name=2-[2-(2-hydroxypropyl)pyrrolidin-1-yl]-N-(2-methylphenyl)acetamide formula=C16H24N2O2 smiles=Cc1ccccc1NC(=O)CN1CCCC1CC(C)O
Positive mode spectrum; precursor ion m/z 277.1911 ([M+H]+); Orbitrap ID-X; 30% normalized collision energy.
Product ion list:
84.0807   100 <C5H10N+>
142.1227   31 <C8H16NO+>
217.1339   14 <C13H17N2O+>
277.1915   11 <C16H25N2O2+>
124.1121   10 <C8H14N+>
82.0651   4 <C5H8N+>
95.0855   3 <C7H11+>
